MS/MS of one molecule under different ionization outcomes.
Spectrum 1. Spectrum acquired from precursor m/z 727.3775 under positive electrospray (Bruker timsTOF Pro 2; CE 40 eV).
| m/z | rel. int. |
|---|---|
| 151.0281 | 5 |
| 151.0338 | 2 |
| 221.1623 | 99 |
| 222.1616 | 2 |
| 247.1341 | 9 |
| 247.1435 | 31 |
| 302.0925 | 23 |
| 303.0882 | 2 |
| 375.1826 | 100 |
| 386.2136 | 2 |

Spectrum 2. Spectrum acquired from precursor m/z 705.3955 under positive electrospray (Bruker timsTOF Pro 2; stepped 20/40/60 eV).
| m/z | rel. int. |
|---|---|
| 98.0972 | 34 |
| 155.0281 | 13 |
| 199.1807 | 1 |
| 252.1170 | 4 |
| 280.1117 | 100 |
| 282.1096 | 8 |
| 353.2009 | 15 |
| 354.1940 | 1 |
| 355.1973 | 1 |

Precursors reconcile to 352.1941 from 727.3775 as [2M+Na]+, 352.1941 from 705.3955 as [2M+H]+.
What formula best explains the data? C17H28N4O2S. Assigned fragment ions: from the [2M+Na]+ precursor, 375.1826 C17H28N4NaO2S+, 221.1623 C11H22N2NaO+. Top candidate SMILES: CCN(CC)C(=O)C1(NC(=O)Nc2nc(C)c(C)s2)CCCCC1.
